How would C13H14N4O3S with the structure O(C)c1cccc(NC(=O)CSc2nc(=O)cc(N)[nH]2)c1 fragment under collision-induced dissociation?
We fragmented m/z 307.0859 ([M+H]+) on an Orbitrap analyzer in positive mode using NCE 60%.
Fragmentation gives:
68.0127	109
71.9899	27
83.9898	38
97.0392	434
117.0113	111
126.9956	999
138.9957	181
156.0221	521
184.0173	87
